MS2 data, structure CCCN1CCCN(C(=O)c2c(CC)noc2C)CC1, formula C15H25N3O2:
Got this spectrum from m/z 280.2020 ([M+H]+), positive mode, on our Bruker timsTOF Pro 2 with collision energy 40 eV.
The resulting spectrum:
68.013 716 | 96.045 1000 | 98.097 38 | 100.112 41 | 138.056 462 | 143.155 62 | 167.082 27 | 195.115 53
